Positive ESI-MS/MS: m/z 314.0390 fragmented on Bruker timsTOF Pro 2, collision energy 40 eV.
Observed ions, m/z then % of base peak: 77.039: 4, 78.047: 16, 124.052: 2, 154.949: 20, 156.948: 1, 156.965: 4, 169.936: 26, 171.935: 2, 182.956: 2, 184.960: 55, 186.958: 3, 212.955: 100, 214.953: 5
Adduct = [M+H]+
Formula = C13H16BrNO3
Smiles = COc1ccc(Br)c(C(=O)N2CCOC(C)C2)c1
